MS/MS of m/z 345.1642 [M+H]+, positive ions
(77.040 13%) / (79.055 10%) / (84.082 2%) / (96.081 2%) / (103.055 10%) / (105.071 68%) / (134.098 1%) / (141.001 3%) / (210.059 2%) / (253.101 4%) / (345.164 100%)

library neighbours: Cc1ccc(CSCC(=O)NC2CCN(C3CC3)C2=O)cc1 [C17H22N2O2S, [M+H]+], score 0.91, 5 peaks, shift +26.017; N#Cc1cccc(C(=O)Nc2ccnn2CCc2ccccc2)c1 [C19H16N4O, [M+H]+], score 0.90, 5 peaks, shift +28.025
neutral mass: 344.1558
formula: C19H24N2O2S
diagnostic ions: 77.040 = phenyl
smiles: O=S(=O)(NCC1CCN(CCc2ccccc2)C1)c1ccccc1
name: N-{[1-(2-phenylethyl)pyrrolidin-3-yl]methyl}benzenesulfonamide
instrument: Bruker timsTOF Pro 2
collision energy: stepped 20/40/60 eV
ccs: 184.4
